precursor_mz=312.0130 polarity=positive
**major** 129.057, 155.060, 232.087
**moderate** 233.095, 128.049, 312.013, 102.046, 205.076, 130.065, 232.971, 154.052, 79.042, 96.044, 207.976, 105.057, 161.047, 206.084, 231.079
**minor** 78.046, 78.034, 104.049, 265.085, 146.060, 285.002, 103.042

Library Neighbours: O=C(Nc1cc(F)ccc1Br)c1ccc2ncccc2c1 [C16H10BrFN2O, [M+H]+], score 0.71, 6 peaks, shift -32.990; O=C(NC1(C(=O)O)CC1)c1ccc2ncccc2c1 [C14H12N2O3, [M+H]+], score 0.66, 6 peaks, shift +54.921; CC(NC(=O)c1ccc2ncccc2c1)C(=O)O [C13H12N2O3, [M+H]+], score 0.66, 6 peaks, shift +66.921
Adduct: [M+H]+
Formula: C15H10BrN3
Fragments: 233.095 C15H11N3+, 232.087 C15H10N3+, 155.060 C10H7N2+
Groups: pyridine, aryl bromide
Name: 4'-Bromo-2,2':6',2''-terpyridine
Smiles: Brc1cc(-c2ccccn2)nc(-c2ccccn2)c1
Instrument: Orbitrap ID-X
Collision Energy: NCE 75%
